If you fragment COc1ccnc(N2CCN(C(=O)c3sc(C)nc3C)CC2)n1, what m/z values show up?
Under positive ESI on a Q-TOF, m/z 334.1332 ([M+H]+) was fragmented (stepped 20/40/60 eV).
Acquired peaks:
140.017 = 100 "C6H6NOS+"
112.022 = 46 "C5H6NS+"
334.134 = 42 "C15H20N5O2S+"
70.995 = 18
142.014 = 5
114.018 = 2
221.103 = 2 "C10H13N4O2+"
Ion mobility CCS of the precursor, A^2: 173.9
